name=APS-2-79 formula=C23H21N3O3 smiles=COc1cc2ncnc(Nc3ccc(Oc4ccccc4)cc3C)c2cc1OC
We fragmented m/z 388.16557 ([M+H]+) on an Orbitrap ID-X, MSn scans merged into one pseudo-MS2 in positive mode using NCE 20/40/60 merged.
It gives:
1) 115.05422=25
2) 184.07576=18 C12H10NO+
3) 205.07618=21
4) 207.07924=18
5) 208.08706=47
6) 209.09490=50
7) 212.08203=100
8) 220.08714=22
9) 235.08681=17
10) 236.08205=17
11) 252.11330=71 C15H14N3O+
12) 262.09761=12 C16H12N3O+
13) 263.08161=62 C16H11N2O2+
14) 264.07693=19 C15H10N3O2+
15) 278.09272=16 C16H12N3O2+
16) 279.11292=22 C17H15N2O2+
17) 280.10832=80 C16H14N3O2+
18) 310.11019=19 C21H14N2O+
19) 372.13432=15 C22H18N3O3+
20) 388.16557=76 C23H22N3O3+
